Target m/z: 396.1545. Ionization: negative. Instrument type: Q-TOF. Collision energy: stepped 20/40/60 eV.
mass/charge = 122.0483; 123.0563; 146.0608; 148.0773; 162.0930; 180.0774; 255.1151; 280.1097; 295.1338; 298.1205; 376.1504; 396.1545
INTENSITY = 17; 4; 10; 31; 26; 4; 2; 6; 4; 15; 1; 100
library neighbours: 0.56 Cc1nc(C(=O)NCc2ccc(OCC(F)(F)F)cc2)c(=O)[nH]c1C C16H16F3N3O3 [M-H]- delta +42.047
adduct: [M-H]-
formula: C19H22F3N3O3
groups: amide, benzene ring, trifluoromethyl
smiles: CN(Cc1cc(C)c(OCC(F)(F)F)c(C)c1)C(=O)c1nc(C)c(C)[nH]c1=O
